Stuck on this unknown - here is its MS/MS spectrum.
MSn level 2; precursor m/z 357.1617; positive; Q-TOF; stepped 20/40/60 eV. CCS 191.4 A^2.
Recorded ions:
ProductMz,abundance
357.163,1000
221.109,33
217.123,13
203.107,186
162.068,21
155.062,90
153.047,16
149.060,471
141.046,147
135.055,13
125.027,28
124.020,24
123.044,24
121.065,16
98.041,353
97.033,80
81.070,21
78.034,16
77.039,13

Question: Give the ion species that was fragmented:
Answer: [M+H]+
Question: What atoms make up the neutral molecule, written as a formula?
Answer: C20H21FN2O3
Question: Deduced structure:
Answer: N(CC1(c2ccc3c(c2)OCCO3)CCCC1)C(=O)c1ccncc1F
Question: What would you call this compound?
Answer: N-{[1-(2,3-dihydro-1,4-benzodioxin-6-yl)cyclopentyl]methyl}-3-fluoropyridine-4-carboxamide
